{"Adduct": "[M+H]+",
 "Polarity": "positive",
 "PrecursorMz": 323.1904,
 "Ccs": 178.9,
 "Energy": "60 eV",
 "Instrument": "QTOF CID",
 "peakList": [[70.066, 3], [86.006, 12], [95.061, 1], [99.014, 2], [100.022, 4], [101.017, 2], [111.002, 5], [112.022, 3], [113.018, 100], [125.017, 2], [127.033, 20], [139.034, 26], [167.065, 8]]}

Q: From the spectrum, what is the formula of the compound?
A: C16H26N4OS
Q: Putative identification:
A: N-cyclopentyl-3-{[1-(1,3-thiazol-2-yl)piperidin-4-yl]amino}propanamide
Q: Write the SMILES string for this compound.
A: O=C(CCNC1CCN(c2nccs2)CC1)NC1CCCC1
